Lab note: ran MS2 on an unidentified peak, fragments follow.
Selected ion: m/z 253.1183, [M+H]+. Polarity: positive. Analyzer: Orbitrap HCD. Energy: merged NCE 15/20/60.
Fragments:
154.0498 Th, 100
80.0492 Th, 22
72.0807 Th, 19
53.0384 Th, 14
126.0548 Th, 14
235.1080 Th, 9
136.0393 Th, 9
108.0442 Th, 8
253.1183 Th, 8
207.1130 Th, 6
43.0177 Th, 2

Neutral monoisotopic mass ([M+H]+): 253.1183 - 1.0073 = 252.1110 Da
Formula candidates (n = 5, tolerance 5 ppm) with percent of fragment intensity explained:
C12H16N2O4 +0.1 ppm, 100%
C10H18F2N2OS +0.9 ppm, 82%
C12H22ClFS -1.8 ppm, 7%
C7H17ClN6O2 +3.5 ppm, 67%
C9H17FN2O5 -4.5 ppm, 17%
In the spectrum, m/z 126.0548 is attributed to C6H8NO2+ from C12H16N2O4, which C10H18F2N2OS cannot reproduce.
C12H16N2O4 accounts for the largest share of fragment intensity and is selected (+0.1 ppm, RDBE 6).
Fragment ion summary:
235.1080 C12H15N2O3+, loss of water (H2O)
136.0393 C7H6NO2+, loss of C5H11NO2
126.0548 C6H8NO2+, loss of C6H9NO2
108.0442 C6H6NO+, loss of C6H11NO3
80.0492 C5H6N+, loss of C7H11NO4
72.0807 C4H10N+, loss of C8H7NO4
53.0384 C4H5+, loss of C8H12N2O4
Structural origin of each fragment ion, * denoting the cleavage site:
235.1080 *C(=O)CN(CCC)C(=O)c1ccc(C)[nH]c1=O
136.0393 *C(=O)c1ccc(C)[nH]c1=O
126.0548 *C(=O)CN(CCC)C(*)=O
108.0442 *c1ccc(C)[nH]c1=O
Taken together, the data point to CCCN(CC(=O)O)C(=O)c1ccc(C)[nH]c1=O (C12H16N2O4).
